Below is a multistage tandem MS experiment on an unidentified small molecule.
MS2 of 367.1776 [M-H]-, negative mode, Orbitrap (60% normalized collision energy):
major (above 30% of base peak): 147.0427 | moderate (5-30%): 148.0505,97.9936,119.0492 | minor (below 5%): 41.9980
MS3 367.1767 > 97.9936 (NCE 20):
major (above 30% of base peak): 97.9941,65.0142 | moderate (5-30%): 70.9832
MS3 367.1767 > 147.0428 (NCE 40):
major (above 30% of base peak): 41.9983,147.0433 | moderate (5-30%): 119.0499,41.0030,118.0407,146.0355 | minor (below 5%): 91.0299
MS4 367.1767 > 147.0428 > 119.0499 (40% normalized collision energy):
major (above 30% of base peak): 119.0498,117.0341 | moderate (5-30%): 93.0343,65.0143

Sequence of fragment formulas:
C20H23N4O3- -(C13H18NO2)-> C7H5N3O- -(CO)-> C6H5N3-
FORMULA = C20H24N4O3
NAME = N-(tert-butyl)-2-(4-{[(2-oxo-2,3-dihydro-1H-benzimidazol-5-yl)amino]methyl}phenoxy)acetamide
SMILES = CC(C)(C)NC(=O)COc1ccc(CNc2ccc3[nH]c(=O)[nH]c3c2)cc1
